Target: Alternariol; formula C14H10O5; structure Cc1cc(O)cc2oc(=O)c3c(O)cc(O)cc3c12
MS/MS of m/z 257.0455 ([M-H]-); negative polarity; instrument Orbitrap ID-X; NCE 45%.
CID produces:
257.0445 (100) [C14H9O5-] 215.0343 (66) [C12H7O4-] 213.0550 (65) [C13H9O3-] 242.0213 (29) [C13H6O5-] 212.0471 (26) [C13H8O3-] 157.0658 (20) 189.0550 (18) 185.0607 (15) [C12H9O2-].
